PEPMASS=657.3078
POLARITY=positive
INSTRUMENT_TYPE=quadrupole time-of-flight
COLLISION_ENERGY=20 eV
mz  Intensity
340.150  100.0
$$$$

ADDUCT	[2M+Na]+
FORMULA	C14H19N7O2
FRAGMENTS	340.150 C14H19N7NaO2+
